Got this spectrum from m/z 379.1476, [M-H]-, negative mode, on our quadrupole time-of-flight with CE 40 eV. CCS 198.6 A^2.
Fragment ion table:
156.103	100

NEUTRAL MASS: 380.1548
CANDIDATE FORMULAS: C19H22F2N2O4 (+0.3 ppm), C30H20 (-4.3 ppm), C19H25FN2O3S (-5.6 ppm), C22H24ClF3 (+7.9 ppm), C20H20F4N2O (+9.7 ppm); 103 CHNOPSFCl formulas within 10 ppm
FORMULA: C19H22F2N2O4
FRAGMENTS: 156.103 C8H14NO2-
SMILES: O=C(O)CCC1CCCN(C(=O)C2CCN(c3cc(F)cc(F)c3)C2=O)C1
